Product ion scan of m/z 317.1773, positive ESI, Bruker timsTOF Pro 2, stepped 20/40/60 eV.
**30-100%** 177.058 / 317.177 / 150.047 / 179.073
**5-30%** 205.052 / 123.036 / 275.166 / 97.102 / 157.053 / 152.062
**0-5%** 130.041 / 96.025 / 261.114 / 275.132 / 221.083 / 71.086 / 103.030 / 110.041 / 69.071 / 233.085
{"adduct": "[M+H-H2O]+", "candidate_formulas": "C17H23FN4O2 (+0.3 ppm), C17H31FOS2 (+1.7 ppm), C14H27ClF4N2 (+2.1 ppm), C14H27FN4O2S (-9.8 ppm); 30 CHNOPSFCl formulas within 10 ppm", "formula": "C17H23FN4O2", "fragments": "275.166 C15H20FN4+, 275.132 C14H16FN4O+, 205.052 C9H6FN4O+, 179.073 C8H8FN4+, 177.058 C8H6FN4+, 97.102 C7H13+", "name": "N-[2-fluoro-4-(1H-1,2,4-triazol-3-yl)phenyl]-3-hydroxy-3-propylhexanamide", "smiles": "CCCC(O)(CCC)CC(=O)Nc1ccc(-c2nc[nH]n2)cc1F"}
